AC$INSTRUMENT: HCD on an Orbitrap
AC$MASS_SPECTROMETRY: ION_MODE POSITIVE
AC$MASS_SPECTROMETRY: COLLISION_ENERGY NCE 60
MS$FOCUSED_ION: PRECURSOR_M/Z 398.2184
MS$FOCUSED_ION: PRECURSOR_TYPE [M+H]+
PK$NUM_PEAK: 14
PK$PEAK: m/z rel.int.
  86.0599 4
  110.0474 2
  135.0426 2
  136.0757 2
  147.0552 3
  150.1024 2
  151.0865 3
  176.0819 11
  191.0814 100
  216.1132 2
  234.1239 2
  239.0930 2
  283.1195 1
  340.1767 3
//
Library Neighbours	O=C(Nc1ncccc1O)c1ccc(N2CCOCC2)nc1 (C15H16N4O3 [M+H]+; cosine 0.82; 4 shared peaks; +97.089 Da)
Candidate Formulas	C17H32FNO8 (-0.2 ppm), C21H27N5O3 (-0.7 ppm), C16H28ClN9O (+1.5 ppm), C14H33ClN7O2P (-2.7 ppm), C14H32FN7OS2 (+4.4 ppm); 28 CHNOPSFCl formulas within 5 ppm
Formula	C21H27N5O3
Smiles	CC1CN(c2ccc(NC(=O)c3ccc(N4CCOCC4)nc3)cn2)CC(C)O1
